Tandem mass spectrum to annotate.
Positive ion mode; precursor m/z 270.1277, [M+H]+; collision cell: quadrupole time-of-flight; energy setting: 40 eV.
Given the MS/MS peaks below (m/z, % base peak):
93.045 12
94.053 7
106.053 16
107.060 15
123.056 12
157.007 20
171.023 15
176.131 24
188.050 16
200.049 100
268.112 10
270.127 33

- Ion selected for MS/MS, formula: C12H20N3O2S+
- Write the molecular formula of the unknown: C12H19N3O2S
- Sum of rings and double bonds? 5
- Structure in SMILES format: CNS(=O)(=O)c1ccc(N2CCCCCC2)nc1
